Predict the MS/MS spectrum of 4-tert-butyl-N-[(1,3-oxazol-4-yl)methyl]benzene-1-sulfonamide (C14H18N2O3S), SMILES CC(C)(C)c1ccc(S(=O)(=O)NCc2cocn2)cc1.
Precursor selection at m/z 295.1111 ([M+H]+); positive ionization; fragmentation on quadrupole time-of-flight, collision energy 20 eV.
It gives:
MZ: 82.0296 I: 27 assignment: C4H4NO+
MZ: 133.1020 I: 8 assignment: C10H13+
MZ: 161.1079 I: 8
MZ: 165.0746 I: 3
MZ: 181.0689 I: 6 assignment: C10H13OS+
MZ: 197.0638 I: 100 assignment: C10H13O2S+
MZ: 214.0902 I: 91 assignment: C10H16NO2S+
MZ: 216.1393 I: 5
MZ: 250.0901 I: 2
MZ: 277.1022 I: 16 assignment: C14H17N2O2S+
MZ: 278.0854 I: 13 assignment: C14H16NO3S+
MZ: 295.1116 I: 63 assignment: C14H19N2O3S+
